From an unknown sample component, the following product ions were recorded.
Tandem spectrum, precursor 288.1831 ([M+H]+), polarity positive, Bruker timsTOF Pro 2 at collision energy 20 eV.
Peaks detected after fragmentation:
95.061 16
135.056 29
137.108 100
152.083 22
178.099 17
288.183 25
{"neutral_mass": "287.1746", "formula": "C15H21N5O", "groups": "amide, pyrazole", "smiles": "CC(NC(=O)c1cc2n(n1)CCC2)c1cnn(C(C)C)c1"}
